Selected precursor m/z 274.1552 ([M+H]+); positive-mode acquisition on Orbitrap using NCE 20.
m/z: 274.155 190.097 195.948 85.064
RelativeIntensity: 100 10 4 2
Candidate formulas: C7H21ClFN7O (-0.3 ppm), C15H19N3O2 (+0.7 ppm), C12H23ClF3N (+3.0 ppm), C12H20FN3O3 (-3.5 ppm), C10H20ClN7 (+3.9 ppm); 7 CHNOPSFCl formulas within 5 ppm. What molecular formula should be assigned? C15H19N3O2. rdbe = 8. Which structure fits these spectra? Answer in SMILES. COc1ccc2nc(NCC3CCCO3)c(C)nc2c1.
